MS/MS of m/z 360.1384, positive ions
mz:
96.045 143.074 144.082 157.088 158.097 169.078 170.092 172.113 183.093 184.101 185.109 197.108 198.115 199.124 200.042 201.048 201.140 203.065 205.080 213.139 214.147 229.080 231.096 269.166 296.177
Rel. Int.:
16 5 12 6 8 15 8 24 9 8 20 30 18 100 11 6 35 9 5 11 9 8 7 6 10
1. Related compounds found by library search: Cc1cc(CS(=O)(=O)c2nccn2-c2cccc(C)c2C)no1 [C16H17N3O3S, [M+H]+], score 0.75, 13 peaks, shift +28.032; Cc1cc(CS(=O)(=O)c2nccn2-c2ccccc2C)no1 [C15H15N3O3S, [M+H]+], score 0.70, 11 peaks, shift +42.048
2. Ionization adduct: [M+H]+
3. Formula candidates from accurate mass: C18H19ClFN5 (-0.5 ppm), C16H15F2N7O (+1.4 ppm), C18H21N3O3S (+2.1 ppm), C14H20F2N5O2P (-3.2 ppm), C19H14FN7 (+4.6 ppm); 79 CHNOPSFCl formulas within 10 ppm
4. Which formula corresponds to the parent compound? C18H21N3O3S
5. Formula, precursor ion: C18H22N3O3S+
6. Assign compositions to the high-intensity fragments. 201.140 C13H17N2+, 199.124 C13H15N2+, 197.108 C13H13N2+
7. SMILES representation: CCc1cccc(CC)c1-n1ccnc1S(=O)(=O)Cc1cc(C)on1
8. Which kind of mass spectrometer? Bruker timsTOF Pro 2
9. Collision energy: 40 eV
10. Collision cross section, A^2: 179.3
